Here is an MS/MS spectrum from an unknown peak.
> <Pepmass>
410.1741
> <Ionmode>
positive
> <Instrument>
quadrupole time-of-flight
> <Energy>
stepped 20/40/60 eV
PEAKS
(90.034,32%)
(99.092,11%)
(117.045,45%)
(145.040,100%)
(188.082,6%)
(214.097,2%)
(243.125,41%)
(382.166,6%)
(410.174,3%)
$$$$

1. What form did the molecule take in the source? [M+H]+
2. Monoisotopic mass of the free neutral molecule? 409.1663
3. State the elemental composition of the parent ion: C20H21FN7O2+
4. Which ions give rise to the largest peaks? 117.045 C7H5N2+; 99.092 C5H11N2+; 90.034 C6H4N+
5. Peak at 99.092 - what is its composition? C5H11N2+
6. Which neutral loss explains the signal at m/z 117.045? C13H16FN5O2
7. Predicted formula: C20H20FN7O2
8. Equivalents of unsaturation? 14
9. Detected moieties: amide; tertiary amine; benzene ring; piperazine; aryl fluoride
10. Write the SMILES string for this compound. O=C(CN1CCN(C(=O)c2cccc(-n3cnnn3)c2)CC1)Nc1cccc(F)c1
11. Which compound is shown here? N-(3-fluorophenyl)-2-{4-[3-(1H-1,2,3,4-tetrazol-1-yl)benzoyl]piperazin-1-yl}acetamide
